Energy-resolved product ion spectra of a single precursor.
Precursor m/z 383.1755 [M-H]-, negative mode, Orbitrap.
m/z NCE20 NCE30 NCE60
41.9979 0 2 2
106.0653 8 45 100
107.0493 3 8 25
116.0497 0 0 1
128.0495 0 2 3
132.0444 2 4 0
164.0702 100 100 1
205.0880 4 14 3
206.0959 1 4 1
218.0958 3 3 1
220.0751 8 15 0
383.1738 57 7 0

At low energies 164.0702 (C9H10NO2-) dominates the spectrum; 106.0653 (C7H8N-) does so at high energies.
Neutral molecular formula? C25H24N2O2
Structure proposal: Cc1ccc(OCC(=O)NCC(c2ccccc2)c2c[nH]c3ccccc23)cc1
